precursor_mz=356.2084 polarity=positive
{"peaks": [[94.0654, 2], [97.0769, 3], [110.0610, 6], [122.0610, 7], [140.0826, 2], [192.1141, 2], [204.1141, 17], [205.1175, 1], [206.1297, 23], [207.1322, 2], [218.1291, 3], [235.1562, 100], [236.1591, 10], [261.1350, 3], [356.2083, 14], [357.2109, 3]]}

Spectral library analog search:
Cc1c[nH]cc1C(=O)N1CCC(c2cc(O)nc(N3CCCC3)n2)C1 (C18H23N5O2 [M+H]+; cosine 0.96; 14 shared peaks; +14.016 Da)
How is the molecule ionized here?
[M+H]+
Which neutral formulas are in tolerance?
C19H25N5O2 (+0.8 ppm), C16H29ClF3N3 (+2.6 ppm), C14H31FN3O4P (-7.0 ppm); 32 CHNOPSFCl formulas within 10 ppm
Composition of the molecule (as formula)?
C19H25N5O2
Q: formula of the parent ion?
C19H26N5O2+
Assign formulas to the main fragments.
235.1562 C12H19N4O+; 206.1297 C11H16N3O+; 204.1141 C11H14N3O+; 122.0610 C7H8NO+; 110.0610 C6H8NO+
Structure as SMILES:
Cc1cc(C)c(C(=O)N2CCC(c3cc(O)nc(N4CCCC4)n3)C2)[nH]1
Compound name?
6-[1-(3,5-dimethyl-1H-pyrrole-2-carbonyl)pyrrolidin-3-yl]-2-(pyrrolidin-1-yl)pyrimidin-4-ol
Instrument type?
Bruker timsTOF Pro 2
Which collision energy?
stepped 20/40/60 eV
CCS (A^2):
186.0
